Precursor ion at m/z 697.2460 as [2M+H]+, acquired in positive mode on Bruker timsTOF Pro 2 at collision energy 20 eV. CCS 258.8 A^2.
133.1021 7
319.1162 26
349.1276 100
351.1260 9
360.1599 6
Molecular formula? C19H21FO3S. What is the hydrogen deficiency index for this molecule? 9. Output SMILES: c1cc(CS(=O)Cc2cc(F)cc3c2OCOC3)ccc1C(C)C. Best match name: 6-fluoro-8-({[4-(propan-2-yl)phenyl]methanesulfinyl}methyl)-2,4-dihydro-1,3-benzodioxine.
